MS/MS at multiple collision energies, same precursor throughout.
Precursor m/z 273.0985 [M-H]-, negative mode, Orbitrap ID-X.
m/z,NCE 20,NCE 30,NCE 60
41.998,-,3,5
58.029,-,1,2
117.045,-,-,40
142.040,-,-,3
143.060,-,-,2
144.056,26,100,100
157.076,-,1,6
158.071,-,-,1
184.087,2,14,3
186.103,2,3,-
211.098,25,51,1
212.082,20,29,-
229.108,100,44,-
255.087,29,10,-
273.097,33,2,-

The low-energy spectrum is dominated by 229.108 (C12H13N4O-), the high-energy spectrum by 144.056 (C8H6N3-).
FORMULA	C13H14N4O3
SMILES	NC(=O)CCC(Nc1ncnc2ccccc12)C(=O)O
